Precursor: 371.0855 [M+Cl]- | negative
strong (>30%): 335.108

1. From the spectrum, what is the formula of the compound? C17H16N6S
2. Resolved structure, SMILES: CCc1nc(Nc2cnn(Cc3ccccn3)c2)c2ccsc2n1
3. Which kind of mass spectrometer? Orbitrap ID-X
4. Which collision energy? 20% (normalized)
